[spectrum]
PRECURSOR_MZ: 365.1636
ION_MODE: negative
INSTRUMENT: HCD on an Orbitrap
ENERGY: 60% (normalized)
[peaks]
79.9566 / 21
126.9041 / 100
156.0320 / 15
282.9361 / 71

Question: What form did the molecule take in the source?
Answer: [M+Cl]-
Question: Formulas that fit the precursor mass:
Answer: C17H28F2N2S (+0.2 ppm), C19H26N2O3 (-0.4 ppm), C9H24F2N8O3 (+0.8 ppm), C15H30F3O2P (+2.0 ppm), C13H27N6O2P (+2.7 ppm); 15 CHNOPSFCl formulas within 5 ppm
Question: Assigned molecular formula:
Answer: C19H26N2O3
Question: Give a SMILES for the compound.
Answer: CC1CC(NC(=O)CCn2c(=O)oc3ccccc32)CC(C)(C)C1
